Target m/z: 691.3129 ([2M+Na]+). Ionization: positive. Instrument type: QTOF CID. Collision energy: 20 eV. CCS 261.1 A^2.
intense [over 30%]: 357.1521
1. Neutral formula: C14H21F3N4O2
